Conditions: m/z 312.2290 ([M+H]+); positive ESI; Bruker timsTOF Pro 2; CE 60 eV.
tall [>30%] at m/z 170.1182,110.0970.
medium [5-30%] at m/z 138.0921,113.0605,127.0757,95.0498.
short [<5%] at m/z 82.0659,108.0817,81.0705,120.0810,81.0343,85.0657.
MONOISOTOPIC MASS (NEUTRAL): 311.2209. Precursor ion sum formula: C16H30N3O3+. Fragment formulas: 170.1182 C9H16NO2+; 138.0921 C8H12NO+; 127.0757 C7H11O2+; 113.0605 C6H9O2+; 110.0970 C7H12N+. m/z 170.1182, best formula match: C9H16NO2+. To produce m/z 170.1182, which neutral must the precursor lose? C7H14N2O. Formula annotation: C16H29N3O3. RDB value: 4. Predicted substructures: ester, amide, methoxy, tertiary amine, piperidine, piperazine. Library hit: methyl 1-[1-(4-ethylpiperazin-1-yl)-1-oxopropan-2-yl]piperidine-4-carboxylate. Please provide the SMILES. CCN1CCN(C(=O)C(C)N2CCC(C(=O)OC)CC2)CC1.
